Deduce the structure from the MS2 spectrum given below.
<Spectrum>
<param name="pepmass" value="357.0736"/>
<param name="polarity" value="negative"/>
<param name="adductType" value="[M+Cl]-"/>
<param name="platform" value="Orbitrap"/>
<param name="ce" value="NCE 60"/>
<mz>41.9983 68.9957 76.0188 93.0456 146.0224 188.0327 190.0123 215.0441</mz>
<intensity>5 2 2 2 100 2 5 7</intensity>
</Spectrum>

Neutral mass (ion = [M+Cl]-): 357.0736 - 34.9694 = 322.1042 Da.
Of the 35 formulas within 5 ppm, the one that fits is C15H13F3N4O (+0.2 ppm, RDBE 10).
Here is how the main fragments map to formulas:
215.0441 C9H6F3N2O-, loss of C6H7ClN2
146.0224 C6H3F3N-, loss of C9H10ClN3O
41.9983 CNO-, loss of C14H13ClF3N3; cyanate
Substructures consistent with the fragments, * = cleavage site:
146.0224 *c1ccc(C(F)(F)F)nc1
Hence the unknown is O=C(NC1CN(c2ccccn2)C1)c1ccc(C(F)(F)F)nc1, corresponding to C15H13F3N4O.
